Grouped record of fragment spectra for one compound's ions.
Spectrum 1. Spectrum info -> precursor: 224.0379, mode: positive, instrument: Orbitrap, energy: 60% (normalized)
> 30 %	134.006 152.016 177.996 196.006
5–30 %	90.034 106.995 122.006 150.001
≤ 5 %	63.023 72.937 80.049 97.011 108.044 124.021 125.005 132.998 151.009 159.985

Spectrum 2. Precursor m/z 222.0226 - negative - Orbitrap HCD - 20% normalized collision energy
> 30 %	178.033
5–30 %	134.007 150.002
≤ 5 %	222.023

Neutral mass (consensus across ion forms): 223.0306 from 224.0379 as [M+H]+, 223.0299 from 222.0226 as [M-H]-
Question: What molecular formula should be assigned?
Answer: C10H9NO3S
Question: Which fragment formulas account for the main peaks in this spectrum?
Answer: from the [M-H]- precursor, 178.033 C9H8NOS-, 150.002 C7H4NOS-, 134.007 C7H4NS-
Question: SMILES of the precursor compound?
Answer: CCOc1ccnc2sc(C(=O)O)cc12
